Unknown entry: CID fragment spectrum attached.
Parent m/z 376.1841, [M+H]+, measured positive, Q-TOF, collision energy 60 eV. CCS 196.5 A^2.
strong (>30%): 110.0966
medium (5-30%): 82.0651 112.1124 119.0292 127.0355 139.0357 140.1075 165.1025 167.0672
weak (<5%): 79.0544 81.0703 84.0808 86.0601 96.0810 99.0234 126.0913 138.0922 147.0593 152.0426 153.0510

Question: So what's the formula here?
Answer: C20H23F2N3O2
Question: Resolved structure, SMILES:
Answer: Fc1ccc(C2(c3nc(C4CN5CCCCC5CO4)no3)CCC2)c(F)c1
